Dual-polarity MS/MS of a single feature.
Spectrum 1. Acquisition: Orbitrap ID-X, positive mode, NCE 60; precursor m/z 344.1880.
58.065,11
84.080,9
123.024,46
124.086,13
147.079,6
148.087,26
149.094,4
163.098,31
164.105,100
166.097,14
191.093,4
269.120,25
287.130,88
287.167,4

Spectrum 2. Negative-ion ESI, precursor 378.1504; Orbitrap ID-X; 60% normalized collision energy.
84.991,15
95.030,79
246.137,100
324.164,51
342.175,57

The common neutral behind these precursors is 343.1807 from 344.1880 as [M+H]+; 343.1810 from 378.1504 as [M+Cl]-.
MolecularFormula: C18H22FN5O. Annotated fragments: from the [M+Cl]- precursor, 342.175 C18H21FN5O-; 324.164 C18H19FN5-; 246.137 C12H16N5O-; 95.030 C6H4F-. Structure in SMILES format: Cc1nc(N2CCN(C)CC2)nc(C)c1NC(=O)c1cccc(F)c1.
